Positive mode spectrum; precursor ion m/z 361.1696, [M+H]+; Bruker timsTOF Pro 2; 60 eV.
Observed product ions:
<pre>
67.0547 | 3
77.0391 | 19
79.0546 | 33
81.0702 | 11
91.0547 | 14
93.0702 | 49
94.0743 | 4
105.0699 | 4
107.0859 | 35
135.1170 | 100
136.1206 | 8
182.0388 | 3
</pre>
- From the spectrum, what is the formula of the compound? C18H24N4O2S
- Give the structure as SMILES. C1(=O)NCCN1c1nc(CC(=O)NC23CC4CC(CC(C4)C2)C3)cs1
